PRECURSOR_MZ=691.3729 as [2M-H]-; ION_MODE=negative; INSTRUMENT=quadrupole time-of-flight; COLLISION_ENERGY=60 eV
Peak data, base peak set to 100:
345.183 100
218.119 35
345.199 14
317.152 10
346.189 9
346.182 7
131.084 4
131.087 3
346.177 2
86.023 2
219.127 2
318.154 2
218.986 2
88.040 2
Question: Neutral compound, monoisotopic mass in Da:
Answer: 346.1893
Question: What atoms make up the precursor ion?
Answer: C38H51N4O8-
Question: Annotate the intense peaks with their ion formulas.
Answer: 345.183 C19H25N2O4-; 317.152 C17H21N2O4-; 218.119 C13H16NO2-
Question: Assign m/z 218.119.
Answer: C13H16NO2-
Question: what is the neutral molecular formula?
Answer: C19H26N2O4
Question: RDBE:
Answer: 8
Question: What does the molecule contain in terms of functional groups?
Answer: carboxylic acid; amide; tertiary amine; benzene ring; morpholine
Question: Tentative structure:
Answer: CN(CC(=O)O)CC1CN(C(=O)C2(c3ccccc3)CCC2)CCO1
Question: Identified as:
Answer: 2-[methyl({[4-(1-phenylcyclobutanecarbonyl)morpholin-2-yl]methyl})amino]acetic acid
